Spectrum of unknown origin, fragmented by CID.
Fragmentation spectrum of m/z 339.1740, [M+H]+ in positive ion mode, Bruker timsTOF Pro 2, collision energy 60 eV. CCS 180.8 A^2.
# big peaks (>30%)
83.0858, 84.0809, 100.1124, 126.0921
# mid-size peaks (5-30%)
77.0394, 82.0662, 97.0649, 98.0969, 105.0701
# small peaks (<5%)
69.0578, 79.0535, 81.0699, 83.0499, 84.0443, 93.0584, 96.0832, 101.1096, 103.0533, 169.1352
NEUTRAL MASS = 338.1664
PRECURSOR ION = C17H27N2O3S+
FRAGMENTS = 126.0921 C7H12NO+, 105.0701 C8H9+, 100.1124 C6H14N+, 98.0969 C6H12N+, 97.0649 C6H9O+, 84.0809 C5H10N+, 83.0858 C6H11+, 77.0394 C6H5+
DIAGNOSTIC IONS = 84.0809 = tetrahydropyridinium (piperidine type), 77.0394 = phenyl
FORMULA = C17H26N2O3S
RDBE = 6
GROUPS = urea, benzene ring, piperidine
SMILES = CC1CCN(C(=O)NCCS(=O)(=O)CCc2ccccc2)CC1
